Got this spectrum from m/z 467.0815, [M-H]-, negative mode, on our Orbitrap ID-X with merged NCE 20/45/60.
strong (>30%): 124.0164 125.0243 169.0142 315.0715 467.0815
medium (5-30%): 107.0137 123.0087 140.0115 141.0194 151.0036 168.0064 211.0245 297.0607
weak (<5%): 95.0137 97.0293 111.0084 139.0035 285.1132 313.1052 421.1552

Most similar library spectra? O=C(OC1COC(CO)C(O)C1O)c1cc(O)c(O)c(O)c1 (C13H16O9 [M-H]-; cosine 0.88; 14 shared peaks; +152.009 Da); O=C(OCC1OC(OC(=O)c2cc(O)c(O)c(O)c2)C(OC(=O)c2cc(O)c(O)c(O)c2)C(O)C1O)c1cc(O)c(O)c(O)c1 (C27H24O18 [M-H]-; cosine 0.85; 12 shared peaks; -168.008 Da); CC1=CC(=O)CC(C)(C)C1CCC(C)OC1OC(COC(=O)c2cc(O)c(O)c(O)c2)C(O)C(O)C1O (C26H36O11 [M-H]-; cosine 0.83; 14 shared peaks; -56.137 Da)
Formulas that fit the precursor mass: C10H21ClF4N4O10 (+1.2 ppm), C15H22FN4O8PS (+1.7 ppm), C10H24Cl2FN10O2PS (-3.3 ppm), C20H20O13 (-3.4 ppm), C21H18ClN6O3P (+4.5 ppm); 215 CHNOPSFCl formulas within 5 ppm
Formula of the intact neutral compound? C20H20O13
List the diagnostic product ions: 169.0142 = gallate
What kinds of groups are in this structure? ester; phenol; alcohol; benzene ring
So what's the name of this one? Ginnalin a
Can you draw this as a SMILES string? O=C(OCC1OCC(OC(=O)c2cc(O)c(O)c(O)c2)C(O)C1O)c1cc(O)c(O)c(O)c1
The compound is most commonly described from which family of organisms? Sapindaceae
